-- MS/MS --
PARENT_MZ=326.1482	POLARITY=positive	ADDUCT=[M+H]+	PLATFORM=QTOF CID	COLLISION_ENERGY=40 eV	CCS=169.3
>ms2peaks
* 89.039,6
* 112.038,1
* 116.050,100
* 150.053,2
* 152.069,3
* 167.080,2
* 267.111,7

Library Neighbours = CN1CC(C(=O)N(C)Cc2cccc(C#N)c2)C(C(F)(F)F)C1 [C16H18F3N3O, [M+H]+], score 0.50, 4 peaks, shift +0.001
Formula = C16H18F3N3O
Fragments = 267.111 C14H14F3N2+, 152.069 C6H9F3N+
Smiles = CC(=O)NC1CCC(C(F)(F)F)N(Cc2cccc(C#N)c2)C1
